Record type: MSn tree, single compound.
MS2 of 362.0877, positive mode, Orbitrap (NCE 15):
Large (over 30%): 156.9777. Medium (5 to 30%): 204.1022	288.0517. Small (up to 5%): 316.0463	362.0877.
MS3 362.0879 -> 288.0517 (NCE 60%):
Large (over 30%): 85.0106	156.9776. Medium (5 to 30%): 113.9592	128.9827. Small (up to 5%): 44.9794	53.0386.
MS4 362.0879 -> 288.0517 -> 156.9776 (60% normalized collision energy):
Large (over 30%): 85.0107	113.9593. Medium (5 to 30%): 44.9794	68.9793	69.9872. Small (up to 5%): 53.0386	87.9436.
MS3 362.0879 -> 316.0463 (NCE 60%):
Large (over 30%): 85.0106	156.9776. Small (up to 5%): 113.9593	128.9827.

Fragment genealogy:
C18H20NO3S2+ -(C3H6O2)-> C15H14NOS2+ -(C9H9N)-> C6H5OS2+
C18H20NO3S2+ -(C2H6O)-> C16H14NO2S2+
ADDUCT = [M+H]+
FORMULA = C18H19NO3S2
CLASS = Amino acids, peptides, and analogues
SMILES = CCOC(=O)C1Cc2ccccc2CN1C(=O)c1ccc(SC)s1
